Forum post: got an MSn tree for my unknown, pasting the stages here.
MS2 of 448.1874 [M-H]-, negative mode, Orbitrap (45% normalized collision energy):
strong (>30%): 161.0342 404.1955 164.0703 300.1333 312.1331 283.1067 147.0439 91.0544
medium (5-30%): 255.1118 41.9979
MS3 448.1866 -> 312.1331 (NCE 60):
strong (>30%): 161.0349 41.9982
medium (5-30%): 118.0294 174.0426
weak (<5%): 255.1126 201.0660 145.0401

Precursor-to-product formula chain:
C25H26N3O5- -(C8H8O2)-> C17H18N3O3-
Suggest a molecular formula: C25H27N3O5
Annotated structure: O=C(NC(Cc1ccccc1)C(=O)O)C1CCC(Cn2c(=O)[nH]c3ccccc3c2=O)CC1
